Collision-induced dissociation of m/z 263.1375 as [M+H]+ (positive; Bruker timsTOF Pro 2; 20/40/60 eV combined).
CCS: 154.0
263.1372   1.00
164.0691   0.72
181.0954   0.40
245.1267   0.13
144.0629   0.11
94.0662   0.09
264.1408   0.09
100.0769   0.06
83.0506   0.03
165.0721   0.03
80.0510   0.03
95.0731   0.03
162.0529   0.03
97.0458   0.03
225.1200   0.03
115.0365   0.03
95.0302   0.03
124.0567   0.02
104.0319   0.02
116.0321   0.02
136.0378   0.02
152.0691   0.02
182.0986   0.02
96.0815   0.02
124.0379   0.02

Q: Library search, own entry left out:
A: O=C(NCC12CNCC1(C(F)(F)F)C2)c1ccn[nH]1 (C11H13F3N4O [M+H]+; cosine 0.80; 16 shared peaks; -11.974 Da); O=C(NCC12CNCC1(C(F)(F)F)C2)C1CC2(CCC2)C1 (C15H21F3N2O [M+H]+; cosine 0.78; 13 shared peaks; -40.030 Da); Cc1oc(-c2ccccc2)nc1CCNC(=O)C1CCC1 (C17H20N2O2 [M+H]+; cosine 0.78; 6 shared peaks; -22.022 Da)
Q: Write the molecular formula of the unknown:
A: C12H17F3N2O
Q: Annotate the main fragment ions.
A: 245.1267 C12H16F3N2+, 181.0954 C7H12F3N2+, 164.0691 C7H9F3N+, 100.0769 C5H10NO+, 83.0506 C5H7O+
Q: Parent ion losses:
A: H2O (water) to 245.1267
Q: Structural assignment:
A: O=C(NCC12CNCC1(C(F)(F)F)C2)C1CCC1
